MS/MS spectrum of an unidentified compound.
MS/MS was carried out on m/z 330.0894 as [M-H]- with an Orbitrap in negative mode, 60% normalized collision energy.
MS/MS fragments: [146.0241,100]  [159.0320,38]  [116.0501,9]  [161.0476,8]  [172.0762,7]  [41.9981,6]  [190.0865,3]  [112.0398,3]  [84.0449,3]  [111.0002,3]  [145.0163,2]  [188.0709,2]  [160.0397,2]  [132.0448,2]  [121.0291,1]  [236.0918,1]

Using [M-H]-, the arithmetic 330.0894 + 1.0073 gives 331.0967 Da for M.
The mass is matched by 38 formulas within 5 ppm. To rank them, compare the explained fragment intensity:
C17H18NO4P -2.0 ppm, 100%
C12H19ClN5O2P +0.6 ppm, 99%
C11H15ClFN7O2 +2.1 ppm, 99%
C18H18ClNO3 -2.6 ppm, 99%
C13H15F2N3O5 -3.9 ppm, 99%
Equally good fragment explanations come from C18H18ClNO3 and C17H18NO4P. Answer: C18H18ClNO3, with -2.6 ppm error and RDBE 10.
Taking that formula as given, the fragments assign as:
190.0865 C11H12NO2-, loss of C7H5ClO
172.0762 C11H10NO-, loss of C7H7ClO2
161.0476 C9H7NO2-, loss of C9H10ClO
146.0241 C8H4NO2-, loss of C10H13ClO
116.0501 C8H6N-, loss of C10H11ClO3
41.9981 CNO-, loss of C17H17ClO2; cyanate
Putative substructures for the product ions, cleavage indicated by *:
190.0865 *c1ccccc1C(=O)NC(CC)CO
172.0762 *CC(CC)NC(=O)c1ccccc1*
161.0476 *c1ccccc1C(=O)NC(*)CO
146.0241 *NC(=O)c1ccccc1C(*)=O
Taken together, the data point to CCC(CO)NC(=O)c1ccccc1C(=O)c1ccc(Cl)cc1 (C18H18ClNO3).
